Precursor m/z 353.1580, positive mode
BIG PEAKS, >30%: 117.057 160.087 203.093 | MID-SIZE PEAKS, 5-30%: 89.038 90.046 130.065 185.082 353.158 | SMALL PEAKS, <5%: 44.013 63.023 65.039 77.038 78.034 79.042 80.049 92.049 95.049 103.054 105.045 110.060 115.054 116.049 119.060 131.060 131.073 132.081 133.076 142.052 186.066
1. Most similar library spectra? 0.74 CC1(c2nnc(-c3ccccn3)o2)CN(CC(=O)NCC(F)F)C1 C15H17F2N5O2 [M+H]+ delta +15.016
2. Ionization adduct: [M+H]+
3. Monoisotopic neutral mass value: 352.1511
4. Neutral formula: C17H19F3N4O
5. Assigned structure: Cn1nc(-c2cccnc2)cc1C(=O)NC1(C(F)(F)F)CCCCC1
6. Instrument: Orbitrap ID-X, MSn scans merged into one pseudo-MS2
7. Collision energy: merged NCE 20/40/60
